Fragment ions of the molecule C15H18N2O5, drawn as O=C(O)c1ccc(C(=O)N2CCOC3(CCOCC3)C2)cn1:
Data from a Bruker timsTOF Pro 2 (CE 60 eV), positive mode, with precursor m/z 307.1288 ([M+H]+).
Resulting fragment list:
{67.0541, 4} = C5H7+,{69.0335, 3} = C4H5O+,{70.0287, 100} = C3H4NO+,{72.0448, 7} = C3H6NO+,{76.0179, 12} = C5H2N+,{77.0387, 7} = C6H5+,{78.0336, 27} = C5H4N+,{79.0530, 3} = C6H7+,{80.0488, 3} = C5H6N+,{87.0434, 5} = C4H7O2+,{97.0651, 15} = C6H9O+,{100.0398, 15} = C4H6NO2+,{106.0279, 3} = C6H4NO+,{115.0532, 3},{128.0713, 17} = C6H10NO2+,{156.0653, 20} = C7H10NO3+
CCS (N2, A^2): 176.2
